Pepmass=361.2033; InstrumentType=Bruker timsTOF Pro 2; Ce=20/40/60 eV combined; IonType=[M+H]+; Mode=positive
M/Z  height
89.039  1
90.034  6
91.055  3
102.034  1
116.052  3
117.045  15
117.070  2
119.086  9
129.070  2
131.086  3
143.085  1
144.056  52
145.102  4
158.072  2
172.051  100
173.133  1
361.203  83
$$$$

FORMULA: C22H24N4O
GROUPS: amide, benzene ring, piperidine
NAME: 4-(4-ethylphenyl)-1-[4-(1H-1,2,4-triazol-5-yl)benzoyl]piperidine
SMILES: CCc1ccc(C2CCN(C(=O)c3ccc(-c4ncn[nH]4)cc3)CC2)cc1
